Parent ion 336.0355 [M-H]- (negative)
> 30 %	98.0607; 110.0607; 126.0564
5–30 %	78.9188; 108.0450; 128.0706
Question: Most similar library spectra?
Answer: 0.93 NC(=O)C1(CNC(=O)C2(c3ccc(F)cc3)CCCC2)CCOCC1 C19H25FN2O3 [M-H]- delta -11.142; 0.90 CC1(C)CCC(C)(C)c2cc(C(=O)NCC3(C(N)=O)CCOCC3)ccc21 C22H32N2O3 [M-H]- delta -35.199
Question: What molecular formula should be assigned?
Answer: C14H16BrN3O2
Question: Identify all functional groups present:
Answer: amide, aniline nitrogen, nitrile, benzene ring, aryl bromide
Question: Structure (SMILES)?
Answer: Brc1ccc(NCC2(C(N)=O)CCOCC2)c(C#N)c1
Question: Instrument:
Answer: Bruker timsTOF Pro 2
Question: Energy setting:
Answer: 60 eV
Question: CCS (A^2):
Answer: 168.3
